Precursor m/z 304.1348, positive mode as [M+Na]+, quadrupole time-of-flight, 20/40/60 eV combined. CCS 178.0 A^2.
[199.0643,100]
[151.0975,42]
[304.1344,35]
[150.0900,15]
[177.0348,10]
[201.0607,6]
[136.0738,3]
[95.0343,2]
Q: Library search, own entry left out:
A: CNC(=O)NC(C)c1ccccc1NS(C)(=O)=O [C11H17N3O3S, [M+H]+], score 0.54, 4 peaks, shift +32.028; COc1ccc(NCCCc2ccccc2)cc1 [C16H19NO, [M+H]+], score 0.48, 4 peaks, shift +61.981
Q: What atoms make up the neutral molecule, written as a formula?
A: C15H23NO2S
Q: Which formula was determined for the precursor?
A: C15H23NNaO2S+
Q: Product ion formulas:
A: 199.0643 C7H14NNaO2S+; 177.0348 C8H10NaOS+; 151.0975 C7H14NNaO+; 150.0900 C7H13NNaO+
Q: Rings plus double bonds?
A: 5
Q: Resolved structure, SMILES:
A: Cc1cccc(CS(=O)C(C)C(=O)NC(C)(C)C)c1
